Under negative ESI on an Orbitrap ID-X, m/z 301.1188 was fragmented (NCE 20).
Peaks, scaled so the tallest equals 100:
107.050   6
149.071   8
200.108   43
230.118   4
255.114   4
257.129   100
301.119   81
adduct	[M-H]-
neutral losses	CO2 (carbon dioxide) to 257.129
formula	C16H18N2O4
smiles	c1(C(=O)NCC(=O)O)ccc(NC(=O)CC2C=CCC2)cc1
